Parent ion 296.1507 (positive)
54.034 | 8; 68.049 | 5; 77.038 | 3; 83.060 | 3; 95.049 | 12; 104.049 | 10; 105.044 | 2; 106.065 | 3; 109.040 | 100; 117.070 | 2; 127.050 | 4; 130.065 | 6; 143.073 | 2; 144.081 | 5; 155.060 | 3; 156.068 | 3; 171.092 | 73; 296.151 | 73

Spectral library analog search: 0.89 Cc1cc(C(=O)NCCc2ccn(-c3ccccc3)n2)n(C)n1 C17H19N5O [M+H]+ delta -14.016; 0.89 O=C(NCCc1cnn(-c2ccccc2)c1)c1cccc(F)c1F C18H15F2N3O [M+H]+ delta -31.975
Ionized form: [M+H]+
Elemental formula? C16H17N5O
Which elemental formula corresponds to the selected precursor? C16H18N5O+
Main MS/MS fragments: 171.092 C11H11N2+; 156.068 C10H8N2+; 109.040 C5H5N2O+; 54.034 C3H4N+
Write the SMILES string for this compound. Cn1nccc1C(=O)NCCc1cnn(-c2ccccc2)c1
Instrument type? Orbitrap ID-X
Which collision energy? stepped or merged NCE 20/30/60
